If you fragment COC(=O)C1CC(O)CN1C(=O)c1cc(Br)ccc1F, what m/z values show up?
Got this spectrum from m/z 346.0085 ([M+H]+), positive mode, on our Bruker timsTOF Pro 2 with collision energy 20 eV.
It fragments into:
200.935 51 C7H3BrFO+
285.988 100 C11H10BrFNO2+
313.982 12 C12H10BrFNO3+
346.010 14 C13H14BrFNO4+
CCS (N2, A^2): 162.9
